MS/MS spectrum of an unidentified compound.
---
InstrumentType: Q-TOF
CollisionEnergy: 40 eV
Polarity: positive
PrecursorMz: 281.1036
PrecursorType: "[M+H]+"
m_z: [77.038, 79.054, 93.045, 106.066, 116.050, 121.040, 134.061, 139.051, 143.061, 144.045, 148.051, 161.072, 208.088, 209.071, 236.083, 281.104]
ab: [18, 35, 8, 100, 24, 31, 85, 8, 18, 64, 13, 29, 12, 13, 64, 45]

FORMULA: C15H12N4O2
SMILES: Cc1cccc2c(Oc3cncc(C(N)=O)c3)ncnc12
